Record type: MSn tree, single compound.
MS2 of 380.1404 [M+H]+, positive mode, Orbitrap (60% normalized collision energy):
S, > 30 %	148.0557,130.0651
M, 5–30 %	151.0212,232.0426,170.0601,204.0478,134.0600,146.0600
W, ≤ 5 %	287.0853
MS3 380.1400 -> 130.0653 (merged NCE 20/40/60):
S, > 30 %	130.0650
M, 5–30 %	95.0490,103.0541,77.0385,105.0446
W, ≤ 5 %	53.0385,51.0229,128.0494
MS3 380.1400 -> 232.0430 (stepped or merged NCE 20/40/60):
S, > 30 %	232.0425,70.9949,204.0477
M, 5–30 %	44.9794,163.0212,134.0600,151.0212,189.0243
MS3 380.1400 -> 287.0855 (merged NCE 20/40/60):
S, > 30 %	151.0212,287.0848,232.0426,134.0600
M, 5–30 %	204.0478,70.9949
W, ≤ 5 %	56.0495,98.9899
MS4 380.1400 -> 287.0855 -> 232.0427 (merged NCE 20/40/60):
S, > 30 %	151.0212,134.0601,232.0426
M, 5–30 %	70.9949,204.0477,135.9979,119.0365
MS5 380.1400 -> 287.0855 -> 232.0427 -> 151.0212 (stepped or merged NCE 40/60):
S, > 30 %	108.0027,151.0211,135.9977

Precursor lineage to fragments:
C21H19FN3O3+ -(C12H11FN2O3)-> C9H8N+
{"formula": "C21H18FN3O3", "smiles": "O=C(Cn1ccc2ccc(F)cc21)NC(Cc1c[nH]c2ccccc12)C(=O)O"}
